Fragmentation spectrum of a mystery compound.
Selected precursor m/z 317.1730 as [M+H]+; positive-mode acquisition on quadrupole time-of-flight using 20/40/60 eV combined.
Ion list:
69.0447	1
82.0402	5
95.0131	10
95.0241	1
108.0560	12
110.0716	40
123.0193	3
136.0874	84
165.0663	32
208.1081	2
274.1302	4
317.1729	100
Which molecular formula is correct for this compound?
C15H20N6O2
Functional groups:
amide
SMILES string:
C1CCn2c1nnc2C(C)NC(=O)c1ccc(=O)n(CCC)n1
